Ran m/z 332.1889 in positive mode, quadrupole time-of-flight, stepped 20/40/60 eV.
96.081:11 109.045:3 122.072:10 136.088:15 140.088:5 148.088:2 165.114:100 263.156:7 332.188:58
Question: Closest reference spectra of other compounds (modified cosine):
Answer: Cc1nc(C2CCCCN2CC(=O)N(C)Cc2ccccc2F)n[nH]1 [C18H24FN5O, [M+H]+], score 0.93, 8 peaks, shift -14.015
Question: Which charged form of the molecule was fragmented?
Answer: [M+H]+
Question: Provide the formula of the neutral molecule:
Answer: C17H22FN5O
Question: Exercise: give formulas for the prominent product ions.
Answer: 263.156 C15H20FN2O+; 140.088 C8H11FN+; 109.045 C7H6F+; 96.081 C6H10N+
Question: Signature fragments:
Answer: 109.045 = fluorobenzyl
Question: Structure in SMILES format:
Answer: c1cccc(F)c1CN(C)C(=O)CN1CCCCC1c1nc[nH]n1
Question: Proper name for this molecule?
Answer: N-[(2-fluorophenyl)methyl]-N-methyl-2-[2-(1H-1,2,4-triazol-3-yl)piperidin-1-yl]acetamide
